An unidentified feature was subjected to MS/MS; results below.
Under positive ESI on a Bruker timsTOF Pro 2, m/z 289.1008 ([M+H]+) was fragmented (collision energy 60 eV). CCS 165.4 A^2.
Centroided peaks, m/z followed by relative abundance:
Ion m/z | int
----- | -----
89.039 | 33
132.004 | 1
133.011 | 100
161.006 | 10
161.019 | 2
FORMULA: C15H16N2O2S
SMILES: NC(=O)C1CCN(C(=O)c2ccc3sccc3c2)CC1
